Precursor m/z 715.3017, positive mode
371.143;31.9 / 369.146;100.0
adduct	[2M+Na]+
formula	C18H23ClN4O
precursor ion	C36H46Cl2N8NaO2+
instrument	Bruker timsTOF Pro 2
collision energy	20 eV
ccs	256.9
